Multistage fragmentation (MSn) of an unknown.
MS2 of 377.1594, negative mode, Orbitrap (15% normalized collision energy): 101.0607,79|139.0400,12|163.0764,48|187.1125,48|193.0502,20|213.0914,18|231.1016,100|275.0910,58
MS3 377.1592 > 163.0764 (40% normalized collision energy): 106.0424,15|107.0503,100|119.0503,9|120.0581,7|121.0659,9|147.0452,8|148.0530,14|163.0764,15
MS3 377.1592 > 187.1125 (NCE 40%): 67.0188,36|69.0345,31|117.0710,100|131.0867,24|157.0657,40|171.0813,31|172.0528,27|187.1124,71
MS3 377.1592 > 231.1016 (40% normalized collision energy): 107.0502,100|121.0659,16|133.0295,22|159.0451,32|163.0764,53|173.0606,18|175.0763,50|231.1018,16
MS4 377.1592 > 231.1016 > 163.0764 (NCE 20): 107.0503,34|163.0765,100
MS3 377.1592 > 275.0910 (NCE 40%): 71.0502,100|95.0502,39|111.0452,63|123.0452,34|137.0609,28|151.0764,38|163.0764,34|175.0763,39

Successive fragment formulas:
C20H25O7- -(C10H14O5)-> C10H11O2-
C20H25O7- -(C7H10O6)-> C13H15O-
C20H25O7- -(C6H10O4)-> C14H15O3- -(C4H4O)-> C10H11O2-
C20H25O7- -(C5H10O2)-> C15H15O5-
adduct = [M-H]-
formula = C20H26O7
class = Prenol lipids / Terpene lactones
np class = Terpenoids; Sesquiterpenoids; Germacrane sesquiterpenoids
smiles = C=C1C(=O)OC2C1CC(=O)C(C)C(O)(C(=O)C=CC)C2OC(=O)C(C)CC
